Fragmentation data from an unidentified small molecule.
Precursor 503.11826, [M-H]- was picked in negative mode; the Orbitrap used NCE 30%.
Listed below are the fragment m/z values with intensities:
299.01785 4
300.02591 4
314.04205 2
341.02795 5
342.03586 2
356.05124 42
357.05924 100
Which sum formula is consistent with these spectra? C24H24O12. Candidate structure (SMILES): COc1cc(O)c2c(=O)c(OC3OC(C)C(O)C(O)C3O)c(-c3ccc(O)cc3)oc2c1OC(C)=O.
